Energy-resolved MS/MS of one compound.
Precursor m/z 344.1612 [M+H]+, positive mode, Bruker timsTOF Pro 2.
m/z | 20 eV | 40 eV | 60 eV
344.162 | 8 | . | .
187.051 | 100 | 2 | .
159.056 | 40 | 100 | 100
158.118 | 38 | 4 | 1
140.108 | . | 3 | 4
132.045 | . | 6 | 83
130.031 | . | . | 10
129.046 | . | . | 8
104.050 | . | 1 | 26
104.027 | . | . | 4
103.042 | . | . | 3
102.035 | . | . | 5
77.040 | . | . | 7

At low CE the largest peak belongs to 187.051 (C10H7N2O2+); by high CE, 159.056 (C9H7N2O+) is largest.
formula: C18H21N3O4
smiles: O=C(O)CCC1CCCCN1C(=O)Cn1ncc2ccccc2c1=O
